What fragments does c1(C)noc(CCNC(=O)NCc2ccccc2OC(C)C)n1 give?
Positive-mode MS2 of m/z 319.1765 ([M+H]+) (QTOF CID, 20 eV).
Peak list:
strong (>30%): 107.0494 149.0966
medium (5-30%): 128.0823 154.0616
weak (<5%): 99.0557 171.0884
Ion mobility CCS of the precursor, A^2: 174.3
